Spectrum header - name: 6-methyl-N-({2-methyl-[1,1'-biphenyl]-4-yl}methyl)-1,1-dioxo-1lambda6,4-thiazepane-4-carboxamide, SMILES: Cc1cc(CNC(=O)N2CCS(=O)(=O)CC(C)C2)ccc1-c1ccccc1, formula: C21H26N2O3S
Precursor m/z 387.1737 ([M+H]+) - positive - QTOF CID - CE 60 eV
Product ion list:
ABUNDANT: 165.0703, 166.0779, 181.1015 | LESS ABUNDANT: 81.0010, 135.0477, 141.0703, 164.0736, 178.0783, 179.0857 | LOW ABUNDANCE: 153.0701
